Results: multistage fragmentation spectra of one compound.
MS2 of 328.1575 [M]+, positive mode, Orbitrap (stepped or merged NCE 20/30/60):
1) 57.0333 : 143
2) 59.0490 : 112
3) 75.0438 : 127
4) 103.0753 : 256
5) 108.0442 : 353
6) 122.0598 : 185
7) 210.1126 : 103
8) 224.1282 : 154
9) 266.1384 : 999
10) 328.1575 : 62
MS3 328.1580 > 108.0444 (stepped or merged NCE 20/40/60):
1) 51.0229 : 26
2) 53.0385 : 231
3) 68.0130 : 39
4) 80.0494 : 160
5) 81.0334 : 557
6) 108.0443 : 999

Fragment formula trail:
C16H26NO4S+ -(C10H20O3S)-> C6H6NO+
Q: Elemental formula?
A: C16H26NO4S+
Q: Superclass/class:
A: Phenol ethers
Q: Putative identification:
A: Suplatast
Q: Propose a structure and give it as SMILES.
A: CCOCC(O)COc1ccc(NC(=O)CC[S+](C)C)cc1
